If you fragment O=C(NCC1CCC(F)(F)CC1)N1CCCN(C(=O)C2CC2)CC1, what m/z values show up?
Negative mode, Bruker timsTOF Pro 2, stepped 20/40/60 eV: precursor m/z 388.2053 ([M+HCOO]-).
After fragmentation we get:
# above 30% of base peak
167.1192	342.2005
# 5-30%
84.0454	322.1933	388.2057
